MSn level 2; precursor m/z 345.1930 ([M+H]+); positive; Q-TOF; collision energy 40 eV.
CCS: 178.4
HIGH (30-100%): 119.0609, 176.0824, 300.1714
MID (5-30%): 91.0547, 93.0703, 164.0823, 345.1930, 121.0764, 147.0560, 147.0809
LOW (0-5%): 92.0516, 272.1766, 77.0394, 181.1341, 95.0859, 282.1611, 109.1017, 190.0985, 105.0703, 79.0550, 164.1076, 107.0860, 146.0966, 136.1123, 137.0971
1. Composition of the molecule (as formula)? C18H24N4O3
2. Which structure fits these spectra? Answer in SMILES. NC(=O)C1CCC(C2CCN(C(=O)c3ccnc(C4CC4)n3)CC2)O1
